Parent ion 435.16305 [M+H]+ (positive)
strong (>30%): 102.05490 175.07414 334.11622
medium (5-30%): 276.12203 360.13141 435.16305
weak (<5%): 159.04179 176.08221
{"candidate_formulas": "C19H18N10O3 (-1.3 ppm), C21H21F3N4O3 (-1.8 ppm), C12H29ClFN8O2PS (+3.1 ppm), C16H32FO8PS (+4.2 ppm); 107 CHNOPSFCl formulas within 5 ppm", "formula": "C21H21F3N4O3", "precursor_ion": "C21H22F3N4O3+", "smiles": "Cc1nc2ccc(NCc3cccc(C(F)(F)F)c3)cc2n(CCNC(=O)CO)c1=O", "instrument": "Orbitrap ID-X", "collision_energy": "NCE 30"}
